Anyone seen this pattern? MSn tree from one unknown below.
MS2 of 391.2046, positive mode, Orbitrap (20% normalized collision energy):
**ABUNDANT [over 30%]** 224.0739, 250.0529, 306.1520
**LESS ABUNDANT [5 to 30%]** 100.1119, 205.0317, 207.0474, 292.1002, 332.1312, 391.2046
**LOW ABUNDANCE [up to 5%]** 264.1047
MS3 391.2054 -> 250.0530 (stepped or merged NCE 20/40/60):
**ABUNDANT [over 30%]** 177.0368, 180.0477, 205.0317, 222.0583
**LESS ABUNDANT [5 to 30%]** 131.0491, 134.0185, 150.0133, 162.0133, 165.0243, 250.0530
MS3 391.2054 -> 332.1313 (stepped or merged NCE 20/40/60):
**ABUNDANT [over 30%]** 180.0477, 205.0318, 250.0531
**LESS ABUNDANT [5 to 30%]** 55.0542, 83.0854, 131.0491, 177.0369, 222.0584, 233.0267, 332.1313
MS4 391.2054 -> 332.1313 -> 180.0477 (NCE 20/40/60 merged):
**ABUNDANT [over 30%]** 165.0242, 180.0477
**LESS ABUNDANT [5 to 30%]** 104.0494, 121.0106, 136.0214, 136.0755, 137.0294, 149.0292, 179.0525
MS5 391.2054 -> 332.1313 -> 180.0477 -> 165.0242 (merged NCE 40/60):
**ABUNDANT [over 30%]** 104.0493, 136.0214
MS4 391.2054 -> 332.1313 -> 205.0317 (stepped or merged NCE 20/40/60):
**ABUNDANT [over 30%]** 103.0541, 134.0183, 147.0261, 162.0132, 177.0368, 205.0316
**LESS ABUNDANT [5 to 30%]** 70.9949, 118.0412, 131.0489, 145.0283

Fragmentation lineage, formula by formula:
C21H31N2O3S+ -(C9H19N)-> C12H12NO3S+
C21H31N2O3S+ -(C3H9N)-> C18H22NO3S+ -(C9H12O2)-> C9H10NOS+ -(CH3)-> C8H7NOS+
C21H31N2O3S+ -(C3H9N)-> C18H22NO3S+ -(C7H13NO)-> C11H9O2S+
{"adduct": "[M+H]+", "formula": "C21H30N2O3S", "smiles": "COc1ccccc1C1C(C(=O)NC(C)C)SCC(=O)N1C1CCCCC1"}
